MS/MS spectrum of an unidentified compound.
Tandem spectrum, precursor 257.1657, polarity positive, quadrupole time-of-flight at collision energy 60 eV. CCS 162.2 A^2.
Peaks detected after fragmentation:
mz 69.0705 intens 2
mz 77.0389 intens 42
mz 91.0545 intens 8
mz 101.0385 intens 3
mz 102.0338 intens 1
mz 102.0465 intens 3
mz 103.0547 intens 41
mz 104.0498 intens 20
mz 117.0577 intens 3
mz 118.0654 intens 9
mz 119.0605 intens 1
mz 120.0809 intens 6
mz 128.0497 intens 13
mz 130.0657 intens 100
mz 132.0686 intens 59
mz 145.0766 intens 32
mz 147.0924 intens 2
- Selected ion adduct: [M+H]+
- Neutral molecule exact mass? 256.1576
- Elemental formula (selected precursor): C16H21N2O+
- Annotated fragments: 145.0766 C9H9N2+; 132.0686 C8H8N2+; 130.0657 C9H8N+; 128.0497 C9H6N+; 118.0654 C8H8N+; 101.0385 C8H5+; 91.0545 C7H7+; 77.0389 C6H5+
- m/z 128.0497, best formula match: C9H6N+
- Loss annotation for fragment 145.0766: C7H12O
- Identify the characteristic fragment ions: 77.0389 = phenyl
- Elemental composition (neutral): C16H20N2O
- Sum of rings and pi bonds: 8
- Identify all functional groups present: amide, benzene ring, indole
- What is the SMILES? C=CC(C)(C)CC(=O)Nc1c(C)[nH]c2ccccc12
- Any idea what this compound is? 3,3-dimethyl-N-(2-methyl-1H-indol-3-yl)pent-4-enamide
